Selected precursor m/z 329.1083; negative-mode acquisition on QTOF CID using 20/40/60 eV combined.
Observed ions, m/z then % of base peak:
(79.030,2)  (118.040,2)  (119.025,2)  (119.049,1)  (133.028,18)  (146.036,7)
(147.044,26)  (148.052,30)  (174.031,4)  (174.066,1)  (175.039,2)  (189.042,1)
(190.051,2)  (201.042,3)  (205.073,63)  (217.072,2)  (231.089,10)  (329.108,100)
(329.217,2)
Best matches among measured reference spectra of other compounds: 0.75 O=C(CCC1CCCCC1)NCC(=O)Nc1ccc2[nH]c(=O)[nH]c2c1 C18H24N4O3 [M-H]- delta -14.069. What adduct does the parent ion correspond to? [M-H]-. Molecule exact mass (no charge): 330.1150. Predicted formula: C16H18N4O2S. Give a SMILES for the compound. CC(Cc1cccs1)N(C)C(=O)c1cnc2c(cnn2C)c1O.
